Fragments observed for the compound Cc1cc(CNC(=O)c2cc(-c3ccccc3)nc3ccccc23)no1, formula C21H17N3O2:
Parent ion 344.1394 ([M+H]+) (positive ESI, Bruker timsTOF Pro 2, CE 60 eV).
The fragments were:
[128.0496,5%] C9H6N+,[203.0727,4%] C15H9N+,[204.0815,100%] C15H10N+,[205.0886,88%] C15H11N+,[231.0923,5%] C16H11N2+,[244.0997,3%] C17H12N2+,[261.1026,3%] C17H13N2O+
